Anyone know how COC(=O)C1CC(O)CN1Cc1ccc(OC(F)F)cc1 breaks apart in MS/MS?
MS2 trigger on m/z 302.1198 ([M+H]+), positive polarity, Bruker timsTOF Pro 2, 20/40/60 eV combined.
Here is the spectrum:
302.1207 ... 20 "C14H18F2NO4+"; 157.0467 ... 86 "C8H7F2O+"; 144.0659 ... 3 "C6H10NO3+"; 107.0497 ... 100 "C7H7O+"; 77.0387 ... 7 "C6H5+"
